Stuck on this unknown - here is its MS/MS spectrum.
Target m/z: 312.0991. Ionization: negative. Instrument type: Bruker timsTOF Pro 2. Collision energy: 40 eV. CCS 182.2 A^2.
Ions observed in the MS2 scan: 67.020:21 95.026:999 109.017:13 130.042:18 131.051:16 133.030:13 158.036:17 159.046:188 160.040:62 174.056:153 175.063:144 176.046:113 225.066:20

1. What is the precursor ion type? [M-H]-
2. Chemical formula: C16H15N3O4
3. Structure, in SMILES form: COc1cccc2cc(C(C)NC(=O)c3ccc(=O)[nH]n3)oc12
